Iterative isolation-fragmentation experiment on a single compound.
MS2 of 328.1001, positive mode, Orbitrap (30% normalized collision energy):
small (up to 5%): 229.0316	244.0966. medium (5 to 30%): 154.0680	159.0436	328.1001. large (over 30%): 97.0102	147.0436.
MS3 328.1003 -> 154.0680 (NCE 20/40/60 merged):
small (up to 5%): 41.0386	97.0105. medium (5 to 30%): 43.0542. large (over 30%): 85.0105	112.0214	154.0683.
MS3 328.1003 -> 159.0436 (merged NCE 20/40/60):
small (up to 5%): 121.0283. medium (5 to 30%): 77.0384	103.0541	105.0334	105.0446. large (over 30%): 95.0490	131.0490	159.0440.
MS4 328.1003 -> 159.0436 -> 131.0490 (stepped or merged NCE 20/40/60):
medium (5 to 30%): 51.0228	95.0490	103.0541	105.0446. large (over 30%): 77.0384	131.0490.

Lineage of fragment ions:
C18H18NO3S+ -(C10H6O3)-> C8H12NS+
The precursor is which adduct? [M+H]+
What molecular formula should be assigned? C18H17NO3S
Identify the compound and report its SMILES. CCCN(Cc1ccsc1)C(=O)c1cc(=O)c2ccccc2o1
